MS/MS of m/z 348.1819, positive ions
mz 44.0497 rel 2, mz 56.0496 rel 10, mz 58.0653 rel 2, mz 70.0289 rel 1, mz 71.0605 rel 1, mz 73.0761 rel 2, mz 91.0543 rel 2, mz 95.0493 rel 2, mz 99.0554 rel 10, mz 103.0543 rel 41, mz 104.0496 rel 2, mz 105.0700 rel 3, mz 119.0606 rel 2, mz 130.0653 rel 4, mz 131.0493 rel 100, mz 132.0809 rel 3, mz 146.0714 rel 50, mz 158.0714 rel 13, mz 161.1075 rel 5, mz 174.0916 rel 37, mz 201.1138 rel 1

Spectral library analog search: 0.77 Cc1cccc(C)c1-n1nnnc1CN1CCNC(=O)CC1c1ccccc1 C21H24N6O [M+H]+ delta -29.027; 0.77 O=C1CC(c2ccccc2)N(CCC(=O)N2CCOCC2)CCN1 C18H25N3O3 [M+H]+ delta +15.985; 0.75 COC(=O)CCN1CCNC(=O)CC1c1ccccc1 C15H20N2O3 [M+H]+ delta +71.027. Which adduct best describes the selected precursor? [M+H]+. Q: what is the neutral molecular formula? C20H21N5O. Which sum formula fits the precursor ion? C20H22N5O+. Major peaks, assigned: 146.0714 C8H8N3+, 131.0493 C9H7O+, 103.0543 C8H7+. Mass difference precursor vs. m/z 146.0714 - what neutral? C12H14N2O. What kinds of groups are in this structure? lactam, tertiary amine, benzene ring. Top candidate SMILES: O=C1CC(c2ccccc2)N(Cc2ncnn2-c2ccccc2)CCN1. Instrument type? Orbitrap ID-X. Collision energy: NCE 60.
